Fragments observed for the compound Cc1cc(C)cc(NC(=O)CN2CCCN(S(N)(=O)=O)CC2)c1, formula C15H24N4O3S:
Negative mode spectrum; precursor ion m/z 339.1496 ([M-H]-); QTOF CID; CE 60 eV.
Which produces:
<mzs>77.966 120.081 183.012 260.174</mzs>
<intensities>0.54 1.00 0.02 0.11</intensities>
<ion>"NO2S-" "C8H10N-" "" ""</ion>
